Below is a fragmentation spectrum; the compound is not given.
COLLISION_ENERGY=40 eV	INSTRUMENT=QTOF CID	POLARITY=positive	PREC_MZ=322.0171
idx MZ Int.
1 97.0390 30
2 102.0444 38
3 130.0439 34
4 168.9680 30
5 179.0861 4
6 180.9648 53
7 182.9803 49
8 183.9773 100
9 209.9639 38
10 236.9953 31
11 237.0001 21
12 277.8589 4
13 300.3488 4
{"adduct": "[M+H]+", "neutral_mass": "321.0113", "precursor_ion": "C13H13BrN3O2+", "fragments": "236.9953 C11H10BrO+; 183.9773 C7H7BrN+; 182.9803 C8H8Br+; 180.9648 C8H6Br+; 168.9680 C7H6Br+; 130.0439 C9H6O+; 102.0444 C3H6N2O2+; 97.0390 C4H5N2O+", "formula": "C13H12BrN3O2", "rdbe": "9", "groups": "imide, nitrile, urea, benzene ring, aryl bromide", "smiles": "N#CCCN1C(=O)CC(c2cccc(Br)c2)NC1=O"}
